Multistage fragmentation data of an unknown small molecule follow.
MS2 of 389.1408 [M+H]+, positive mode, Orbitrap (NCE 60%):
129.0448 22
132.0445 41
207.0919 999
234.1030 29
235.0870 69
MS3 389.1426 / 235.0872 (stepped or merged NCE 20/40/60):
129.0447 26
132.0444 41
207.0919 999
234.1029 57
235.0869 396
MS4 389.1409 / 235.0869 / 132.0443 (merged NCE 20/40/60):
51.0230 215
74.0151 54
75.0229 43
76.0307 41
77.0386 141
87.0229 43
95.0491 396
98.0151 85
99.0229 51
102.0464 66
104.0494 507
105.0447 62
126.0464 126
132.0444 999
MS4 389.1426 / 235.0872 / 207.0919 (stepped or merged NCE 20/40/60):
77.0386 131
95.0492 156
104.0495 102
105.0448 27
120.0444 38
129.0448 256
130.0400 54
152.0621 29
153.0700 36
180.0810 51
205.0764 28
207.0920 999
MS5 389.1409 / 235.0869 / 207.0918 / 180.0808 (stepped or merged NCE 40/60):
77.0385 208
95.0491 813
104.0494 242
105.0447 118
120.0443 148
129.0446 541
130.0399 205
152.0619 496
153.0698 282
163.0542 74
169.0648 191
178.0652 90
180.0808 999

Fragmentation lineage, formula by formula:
C22H18FN4O2+, minus C7H7FN2O gives C15H11N2O+, minus C7H5N gives C8H6NO+
C22H18FN4O2+, minus C7H7FN2O gives C15H11N2O+, minus CO gives C14H11N2+, minus CHN gives C13H10N+
Q: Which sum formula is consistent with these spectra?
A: C22H17FN4O2
Q: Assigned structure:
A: C(=O)(Nc1ccccc1F)NC1N=C(c2ccccc2)c2ccccc2NC1=O
